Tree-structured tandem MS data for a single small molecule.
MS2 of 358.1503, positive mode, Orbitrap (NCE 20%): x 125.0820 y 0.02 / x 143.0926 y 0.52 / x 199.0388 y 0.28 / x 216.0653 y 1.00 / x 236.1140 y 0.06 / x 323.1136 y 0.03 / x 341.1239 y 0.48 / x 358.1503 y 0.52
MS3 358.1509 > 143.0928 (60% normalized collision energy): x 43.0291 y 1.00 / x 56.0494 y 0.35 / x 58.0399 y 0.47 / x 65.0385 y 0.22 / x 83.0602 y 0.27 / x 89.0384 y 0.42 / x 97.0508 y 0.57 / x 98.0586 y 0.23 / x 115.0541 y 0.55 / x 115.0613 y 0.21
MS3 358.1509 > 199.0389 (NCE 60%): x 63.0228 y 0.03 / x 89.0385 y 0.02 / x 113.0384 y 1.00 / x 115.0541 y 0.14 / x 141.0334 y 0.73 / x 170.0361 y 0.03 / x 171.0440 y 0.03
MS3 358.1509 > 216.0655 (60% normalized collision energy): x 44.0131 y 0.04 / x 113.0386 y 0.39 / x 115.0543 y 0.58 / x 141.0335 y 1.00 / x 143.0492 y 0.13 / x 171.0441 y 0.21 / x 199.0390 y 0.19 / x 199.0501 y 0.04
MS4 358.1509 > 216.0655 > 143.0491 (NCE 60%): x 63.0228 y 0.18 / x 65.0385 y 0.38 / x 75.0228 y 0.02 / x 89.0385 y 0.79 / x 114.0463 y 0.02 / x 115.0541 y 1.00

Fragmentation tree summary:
C17H20N5O4+ -(C12H9NO3)-> C5H11N4O+
C17H20N5O4+ -(C5H13N5O)-> C12H7O3+
C17H20N5O4+ -(C5H10N4O)-> C12H10NO3+ -(C2H3NO2)-> C10H7O+
ADDUCT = [M+H]+
FORMULA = C17H19N5O4
SMILES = CC1=C(C(N)=O)C(c2ccc3c(c2)OCO3)n2nc(CCCO)nc2N1
